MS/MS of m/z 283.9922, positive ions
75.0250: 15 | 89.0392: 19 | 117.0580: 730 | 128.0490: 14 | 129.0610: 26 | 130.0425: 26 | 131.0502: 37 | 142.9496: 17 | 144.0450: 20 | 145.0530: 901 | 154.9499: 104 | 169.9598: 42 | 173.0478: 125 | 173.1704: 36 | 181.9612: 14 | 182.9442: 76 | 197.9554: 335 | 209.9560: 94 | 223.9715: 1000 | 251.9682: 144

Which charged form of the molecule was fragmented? [M+H-CH3OH]+. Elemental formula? C12H14BrNO4. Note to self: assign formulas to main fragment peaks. 251.9682 C10H7BrNO2+, 223.9715 C9H7BrNO+, 197.9554 C7H5BrNO+, 173.0478 C10H7NO2+, 154.9499 C6H4Br+. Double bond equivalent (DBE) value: 6. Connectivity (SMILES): COC(=O)c1ccc(Br)cc1NC(=O)C(C)OC. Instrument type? Bruker timsTOF Pro 2. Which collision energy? 40 eV. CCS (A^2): 160.2.
